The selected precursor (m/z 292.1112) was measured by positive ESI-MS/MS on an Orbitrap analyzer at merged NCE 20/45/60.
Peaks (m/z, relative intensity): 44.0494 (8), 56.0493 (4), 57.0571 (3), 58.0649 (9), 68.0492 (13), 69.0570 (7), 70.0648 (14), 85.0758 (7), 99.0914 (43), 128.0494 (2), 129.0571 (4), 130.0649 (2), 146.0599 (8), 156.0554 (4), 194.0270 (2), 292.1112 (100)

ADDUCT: [M+H]+
CANDIDATE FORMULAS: C14H17N3O2S (-0.8 ppm), C12H19FNO4P (+1.2 ppm), C11H15F2N3O4 (+3.0 ppm); 19 CHNOPSFCl formulas within 5 ppm
FORMULA: C14H17N3O2S
SMILES: C1CNCCCN1S(=O)(=O)c1cccc2cnccc12
NAME: Fasudil
